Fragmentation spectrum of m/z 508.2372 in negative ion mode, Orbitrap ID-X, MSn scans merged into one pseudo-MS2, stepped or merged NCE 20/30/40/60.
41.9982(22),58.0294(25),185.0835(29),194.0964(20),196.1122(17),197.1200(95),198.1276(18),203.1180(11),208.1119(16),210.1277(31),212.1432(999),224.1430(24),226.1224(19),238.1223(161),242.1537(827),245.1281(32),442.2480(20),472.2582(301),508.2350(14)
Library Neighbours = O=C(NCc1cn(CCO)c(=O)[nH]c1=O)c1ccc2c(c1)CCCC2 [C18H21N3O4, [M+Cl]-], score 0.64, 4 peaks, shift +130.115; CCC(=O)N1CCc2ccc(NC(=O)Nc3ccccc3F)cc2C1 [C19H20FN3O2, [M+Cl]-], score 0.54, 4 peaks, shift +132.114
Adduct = [M+Cl]-
Formula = C29H35N3O3
Groups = amide; lactam; benzene ring; indole
Smiles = CCc1cccc2c3c([nH]c12)C(CC)(CC(=O)NCC1CC(=O)N(Cc2ccccc2)C1)OCC3
